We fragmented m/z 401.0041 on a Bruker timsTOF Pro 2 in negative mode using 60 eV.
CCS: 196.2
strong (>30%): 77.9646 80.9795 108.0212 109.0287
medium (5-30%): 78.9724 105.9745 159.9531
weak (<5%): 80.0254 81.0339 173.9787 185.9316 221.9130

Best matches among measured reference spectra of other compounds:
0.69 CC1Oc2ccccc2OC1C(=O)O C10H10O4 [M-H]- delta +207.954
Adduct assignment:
[M-H]-
Monoisotopic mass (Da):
402.0111
Molecular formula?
C15H15ClN2O5S2
Precursor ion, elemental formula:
C15H14ClN2O5S2-
functional_groups:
amide, sulfonamide, benzene ring, thiophene, aryl chloride
So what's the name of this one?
5-chloro-N-[(2,3-dihydro-1,4-benzodioxin-2-yl)methyl]-N-methyl-2-sulfamoylthiophene-3-carboxamide
What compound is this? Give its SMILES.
CN(CC1COc2ccccc2O1)C(=O)c1cc(Cl)sc1S(N)(=O)=O
